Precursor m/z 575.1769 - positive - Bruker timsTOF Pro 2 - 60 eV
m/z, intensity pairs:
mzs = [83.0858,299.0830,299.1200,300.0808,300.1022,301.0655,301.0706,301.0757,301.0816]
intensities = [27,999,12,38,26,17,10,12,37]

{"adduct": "[2M+Na]+", "formula": "C14H16N2O2S", "rdbe": "8", "smiles": "CCc1sc(=O)n(CCC(N)=O)c1-c1ccccc1"}
